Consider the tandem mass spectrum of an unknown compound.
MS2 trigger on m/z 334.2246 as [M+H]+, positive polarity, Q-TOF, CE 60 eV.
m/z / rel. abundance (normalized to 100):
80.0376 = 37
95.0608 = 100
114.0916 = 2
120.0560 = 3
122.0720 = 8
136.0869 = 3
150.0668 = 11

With [M+H]+ as the ion type, we get M = 334.2246 - 1.0073 = 333.2173.
At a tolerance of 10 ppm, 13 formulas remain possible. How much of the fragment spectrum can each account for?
C14H28FN5O3 -0.9 ppm, 96%
C17H27N5O2 +2.5 ppm, 100%
C15H26F3N5 +9.9 ppm, 98%
We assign C17H27N5O2, which fits the MS/MS peaks best (+2.5 ppm; RDBE = 7).
Diagnostic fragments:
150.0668 C7H8N3O+, loss of C10H20N2O
122.0720 C6H8N3+, loss of C11H20N2O2
80.0376 C4H4N2+, loss of C13H24N3O2
Suggested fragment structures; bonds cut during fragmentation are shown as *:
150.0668 *C(=O)c1cnc(N(C)C)cn1
122.0720 *c1cnc(N(C)C)cn1
80.0376 *c1cnc(*)cn1
ID: CN1CCOC(CN(CC2CC2)C(=O)c2cnc(N(C)C)cn2)C1  FORMULA: C17H27N5O2
